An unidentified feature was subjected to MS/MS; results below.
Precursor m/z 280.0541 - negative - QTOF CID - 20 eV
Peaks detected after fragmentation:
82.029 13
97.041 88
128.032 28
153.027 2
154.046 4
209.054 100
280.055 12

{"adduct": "[M-H]-", "formula": "C12H9F2N3O3", "groups": "amide; benzene ring; aryl fluoride", "smiles": "Cc1cc(NC(=O)C(=O)Nc2ccc(F)c(F)c2)no1"}
